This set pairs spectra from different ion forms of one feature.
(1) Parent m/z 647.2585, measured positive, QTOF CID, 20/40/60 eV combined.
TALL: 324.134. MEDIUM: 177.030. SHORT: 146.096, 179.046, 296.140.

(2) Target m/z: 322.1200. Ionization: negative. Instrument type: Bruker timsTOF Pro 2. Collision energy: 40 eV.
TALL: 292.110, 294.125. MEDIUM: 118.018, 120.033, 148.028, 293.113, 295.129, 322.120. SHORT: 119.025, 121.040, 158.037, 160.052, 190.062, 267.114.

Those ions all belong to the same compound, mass 323.1256 from 647.2585 as [2M+H]+; 323.1273 from 322.1200 as [M-H]-.
{"formula": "C18H17N3O3", "fragments": "from the [M-H]- precursor, 294.125 C17H16N3O2-, 292.110 C17H14N3O2-, 148.028 C7H4N2O2-, 120.033 C6H4N2O-, 118.018 C6H2N2O-", "smiles": "O=C1COc2ncc(C(=O)N3CCC(c4ccccc4)C3)cc2N1"}
